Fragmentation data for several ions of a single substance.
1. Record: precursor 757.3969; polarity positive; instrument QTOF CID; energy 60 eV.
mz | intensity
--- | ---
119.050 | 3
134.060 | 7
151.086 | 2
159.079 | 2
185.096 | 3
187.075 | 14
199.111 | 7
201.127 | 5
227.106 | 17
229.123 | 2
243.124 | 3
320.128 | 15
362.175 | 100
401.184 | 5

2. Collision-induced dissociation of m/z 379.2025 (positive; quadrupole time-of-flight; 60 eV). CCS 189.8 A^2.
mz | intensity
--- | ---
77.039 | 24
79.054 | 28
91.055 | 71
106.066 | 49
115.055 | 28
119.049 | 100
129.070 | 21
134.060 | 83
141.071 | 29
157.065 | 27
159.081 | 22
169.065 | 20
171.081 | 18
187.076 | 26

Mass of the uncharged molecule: 378.1948 from 757.3969 as [2M+H]+; 378.1952 from 379.2025 as [M+H]+.
So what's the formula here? C23H26N2O3. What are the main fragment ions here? from the [2M+H]+ precursor, 362.175 C23H24NO3+, 320.128 C20H18NO3+, 227.106 C15H15O2+, 187.075 C12H11O2+, 134.060 C8H8NO+. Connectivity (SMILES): CC(C)c1ccc2c(c1)C1(CCO2)CC1C(=O)NCc1cccc(C(N)=O)c1.
